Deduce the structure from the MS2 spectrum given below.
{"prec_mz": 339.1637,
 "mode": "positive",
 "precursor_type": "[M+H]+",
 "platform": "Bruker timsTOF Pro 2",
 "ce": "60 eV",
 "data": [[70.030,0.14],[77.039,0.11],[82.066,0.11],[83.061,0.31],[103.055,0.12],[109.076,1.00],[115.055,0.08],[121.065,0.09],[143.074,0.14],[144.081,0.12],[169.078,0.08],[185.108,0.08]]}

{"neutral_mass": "338.1554", "precursor_ion": "C16H21F2N4O2+", "fragments": "185.108 C9H14FN2O+, 121.065 C8H9O+, 109.076 C6H9N2+, 103.055 C8H7+, 83.061 C4H7N2+, 70.030 C3H4NO+", "formula": "C16H20F2N4O2", "rdbe": "8", "groups": "urea; benzene ring; pyrazole", "smiles": "CC(NC(=O)NC(C)c1cnn(C)c1)c1cccc(OC(F)F)c1"}
